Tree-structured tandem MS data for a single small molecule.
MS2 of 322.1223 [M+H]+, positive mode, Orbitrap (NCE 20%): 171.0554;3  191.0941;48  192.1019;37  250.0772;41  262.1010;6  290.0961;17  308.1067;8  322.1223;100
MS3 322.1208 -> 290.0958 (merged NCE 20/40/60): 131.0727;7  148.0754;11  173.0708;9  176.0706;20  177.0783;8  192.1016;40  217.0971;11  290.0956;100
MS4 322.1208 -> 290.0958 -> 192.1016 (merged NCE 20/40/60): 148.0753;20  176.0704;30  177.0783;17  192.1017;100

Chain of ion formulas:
C15H20N3O3S+ -(CH4O)-> C14H16N3O2S+ -(C3H2N2S)-> C11H14NO2+
1. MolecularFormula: C15H19N3O3S
2. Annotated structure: COCc1nsc(N2CCc3cc(OC)c(OC)cc3C2)n1
